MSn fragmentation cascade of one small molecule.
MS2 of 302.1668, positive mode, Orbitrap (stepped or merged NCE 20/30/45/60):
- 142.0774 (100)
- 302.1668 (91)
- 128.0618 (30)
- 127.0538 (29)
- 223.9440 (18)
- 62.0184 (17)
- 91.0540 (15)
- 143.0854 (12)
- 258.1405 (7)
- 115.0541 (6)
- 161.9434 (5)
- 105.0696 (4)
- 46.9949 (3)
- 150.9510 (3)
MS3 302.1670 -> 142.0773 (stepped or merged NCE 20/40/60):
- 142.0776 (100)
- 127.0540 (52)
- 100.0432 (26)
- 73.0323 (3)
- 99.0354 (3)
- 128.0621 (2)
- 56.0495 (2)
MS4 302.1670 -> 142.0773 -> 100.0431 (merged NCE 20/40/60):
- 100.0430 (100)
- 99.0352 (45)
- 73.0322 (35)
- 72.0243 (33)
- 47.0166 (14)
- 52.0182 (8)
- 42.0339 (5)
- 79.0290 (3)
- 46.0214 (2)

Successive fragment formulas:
C17H21FN3O+ -(C11H12O)-> C6H9FN3+ -(C2H4N)-> C4H5FN2+
Question: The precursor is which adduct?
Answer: [M+H]+
Question: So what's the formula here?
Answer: C17H20FN3O
Question: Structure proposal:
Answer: CCc1ncnc(NCC2(c3ccccc3)CC(O)C2)c1F
